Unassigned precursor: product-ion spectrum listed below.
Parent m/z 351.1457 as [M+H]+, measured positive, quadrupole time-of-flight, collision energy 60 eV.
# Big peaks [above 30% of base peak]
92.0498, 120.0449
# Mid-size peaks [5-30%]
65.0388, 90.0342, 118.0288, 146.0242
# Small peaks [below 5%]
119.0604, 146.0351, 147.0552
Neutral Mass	350.1379
Precursor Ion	C19H19N4O3+
Fragments	146.0242 C8H4NO2+; 120.0449 C7H6NO+; 92.0498 C6H6N+
Formula	C19H18N4O3
Rdbe	13
Groups	amide, lactam, urea, benzene ring
Smiles	O=C1CN(C(=O)c2ccc(NC(=O)NC3CC3)cc2)c2ccccc2N1
Name	3-cyclopropyl-1-[4-(3-oxo-1,2,3,4-tetrahydroquinoxaline-1-carbonyl)phenyl]urea
